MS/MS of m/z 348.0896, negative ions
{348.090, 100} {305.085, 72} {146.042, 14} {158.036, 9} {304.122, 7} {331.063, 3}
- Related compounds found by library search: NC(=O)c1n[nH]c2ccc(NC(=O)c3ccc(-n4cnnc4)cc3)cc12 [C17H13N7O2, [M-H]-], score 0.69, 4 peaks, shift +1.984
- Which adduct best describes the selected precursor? [M-H]-
- Which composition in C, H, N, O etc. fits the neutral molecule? C18H12FN5O2
- Fragmentation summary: 305.085 C17H10FN4O-, 158.036 C8H4N3O-, 146.042 C9H5FN-
- Structural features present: amide; benzene ring; pyridine; pyrazole; aryl fluoride
- Compound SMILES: NC(=O)c1n[nH]c2ccc(NC(=O)c3cnc4ccc(F)cc4c3)cc12
- Which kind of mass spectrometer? Bruker timsTOF Pro 2
- Which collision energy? stepped 20/40/60 eV
- Collision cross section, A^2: 188.0
